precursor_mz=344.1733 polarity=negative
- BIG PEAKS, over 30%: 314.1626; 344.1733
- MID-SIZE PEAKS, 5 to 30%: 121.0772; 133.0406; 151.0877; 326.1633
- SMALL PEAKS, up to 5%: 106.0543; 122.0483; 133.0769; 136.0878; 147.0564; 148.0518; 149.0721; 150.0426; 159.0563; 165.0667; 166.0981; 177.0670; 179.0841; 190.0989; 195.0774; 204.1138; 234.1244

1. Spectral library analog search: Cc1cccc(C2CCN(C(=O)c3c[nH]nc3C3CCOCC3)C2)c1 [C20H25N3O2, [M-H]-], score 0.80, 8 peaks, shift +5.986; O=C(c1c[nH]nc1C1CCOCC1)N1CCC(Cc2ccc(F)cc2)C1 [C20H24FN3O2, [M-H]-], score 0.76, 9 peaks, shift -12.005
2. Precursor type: [M-H]-
3. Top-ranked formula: C17H23N5O3
4. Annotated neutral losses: H2O (water) to 326.1633; CH2O (formaldehyde) to 314.1626
5. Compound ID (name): 2-(1-methyl-1H-pyrazol-4-yl)-4-[3-(oxan-4-yl)-1H-pyrazole-4-carbonyl]morpholine
6. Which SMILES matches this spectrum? Cn1cc(C2CN(C(=O)c3c[nH]nc3C3CCOCC3)CCO2)cn1
7. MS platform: Bruker timsTOF Pro 2
8. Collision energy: 40 eV
9. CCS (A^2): 183.3
